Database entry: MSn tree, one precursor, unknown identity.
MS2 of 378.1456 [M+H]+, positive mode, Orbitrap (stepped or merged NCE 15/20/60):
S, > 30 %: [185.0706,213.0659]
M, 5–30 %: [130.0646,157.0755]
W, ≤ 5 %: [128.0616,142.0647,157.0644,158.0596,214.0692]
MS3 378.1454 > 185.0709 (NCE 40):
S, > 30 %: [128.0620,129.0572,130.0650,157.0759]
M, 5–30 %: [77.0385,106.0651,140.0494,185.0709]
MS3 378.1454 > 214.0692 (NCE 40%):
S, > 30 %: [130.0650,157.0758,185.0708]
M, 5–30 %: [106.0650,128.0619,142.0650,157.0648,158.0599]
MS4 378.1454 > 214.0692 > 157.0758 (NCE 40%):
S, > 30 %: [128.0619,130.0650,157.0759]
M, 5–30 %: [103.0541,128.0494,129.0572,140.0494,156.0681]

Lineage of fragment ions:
C21H20N3O4+ -(C10H11NO3)-> C11H9N2O+
Which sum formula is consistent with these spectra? C21H19N3O4
Inferred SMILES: O=C(Cn1nc(-c2ccccc2)ccc1=O)NC(Cc1ccccc1)C(=O)O
